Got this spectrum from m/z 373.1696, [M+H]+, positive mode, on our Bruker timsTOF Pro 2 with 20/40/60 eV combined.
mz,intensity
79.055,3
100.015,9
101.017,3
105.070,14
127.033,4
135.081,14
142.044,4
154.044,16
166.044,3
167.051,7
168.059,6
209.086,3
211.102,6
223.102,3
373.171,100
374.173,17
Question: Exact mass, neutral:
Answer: 372.1620
Question: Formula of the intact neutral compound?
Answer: C19H24N4O2S
Question: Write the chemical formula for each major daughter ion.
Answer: 223.102 C10H15N4S+, 211.102 C9H15N4S+, 168.059 C7H10N3S+, 154.044 C6H8N3S+, 142.044 C5H8N3S+, 135.081 C9H11O+, 127.033 C5H7N2S+, 105.070 C8H9+
Question: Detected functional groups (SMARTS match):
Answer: amide, benzene ring, piperazine
Question: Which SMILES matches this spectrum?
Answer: Cc1cc(C)cc(OCC(=O)N2CCN(c3nc(C4CC4)ns3)CC2)c1
